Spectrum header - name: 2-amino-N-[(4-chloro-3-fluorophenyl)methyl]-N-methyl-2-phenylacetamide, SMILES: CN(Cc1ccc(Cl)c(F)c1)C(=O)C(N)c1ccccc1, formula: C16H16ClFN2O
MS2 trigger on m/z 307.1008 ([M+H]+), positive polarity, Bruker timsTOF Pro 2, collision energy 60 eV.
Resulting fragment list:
strong: 143.006 106.065. medium: 79.054 107.029 91.054 183.061 108.037 184.068 77.038 116.991. weak: 83.029 172.033 149.064.
Ion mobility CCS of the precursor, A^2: 172.2
